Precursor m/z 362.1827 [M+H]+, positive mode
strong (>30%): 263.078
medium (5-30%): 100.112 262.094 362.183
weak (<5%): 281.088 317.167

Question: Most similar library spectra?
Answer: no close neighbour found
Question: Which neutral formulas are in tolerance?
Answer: C17H23N5O4 (+1.2 ppm), C18H19N9 (-2.5 ppm), C14H27ClF3N3O2 (+2.9 ppm); 28 CHNOPSFCl formulas within 5 ppm
Question: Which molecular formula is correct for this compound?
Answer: C17H23N5O4
Question: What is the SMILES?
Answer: Cn1c(=O)c2nc(CCC(=O)NC3CCCCC3)c(=O)[nH]c2n(C)c1=O
Question: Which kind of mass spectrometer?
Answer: Orbitrap ID-X
Question: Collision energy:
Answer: NCE 20%
